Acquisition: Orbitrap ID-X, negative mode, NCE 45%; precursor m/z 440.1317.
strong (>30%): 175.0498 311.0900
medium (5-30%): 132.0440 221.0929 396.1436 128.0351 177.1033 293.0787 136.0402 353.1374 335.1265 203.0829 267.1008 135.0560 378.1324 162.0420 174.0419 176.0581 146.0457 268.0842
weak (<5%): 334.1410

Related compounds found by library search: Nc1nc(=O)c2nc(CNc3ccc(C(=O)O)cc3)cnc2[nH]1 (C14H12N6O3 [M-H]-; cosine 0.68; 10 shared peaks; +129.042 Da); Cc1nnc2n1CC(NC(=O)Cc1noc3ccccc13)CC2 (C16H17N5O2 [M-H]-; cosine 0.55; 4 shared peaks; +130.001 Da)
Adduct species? [M-H]-
Formulas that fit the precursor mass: C14H26Cl2FN9S (-0.7 ppm), C19H19N7O6 (-1.6 ppm), C25H22F3NOS (+3.5 ppm); 112 CHNOPSFCl formulas within 5 ppm
Which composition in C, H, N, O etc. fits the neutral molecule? C19H19N7O6
Fragmentation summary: 396.1436 C18H18N7O4-; 221.0929 C11H13N2O3-; 175.0498 C7H5N5O-; 132.0440 C6H4N4-; 128.0351 C5H6NO3-
Which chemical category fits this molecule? Carboxylic acids and derivatives / Amino acids, peptides, and analogues
Natural-product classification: Alkaloids > Pseudoalkaloids > pteridine alkaloids
Structure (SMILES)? Nc1nc(=O)c2nc(CNc3ccc(C(=O)NC(CCC(=O)O)C(=O)O)cc3)cnc2[nH]1
Name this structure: 2-((4-((2-Amino-4-Oxo-1H-Pteridin-6-Yl)Methylamino)Benzoyl)Amino)Pentanedioic Acid
Reported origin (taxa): Arabidopsis thaliana, Angelica sinensis and others
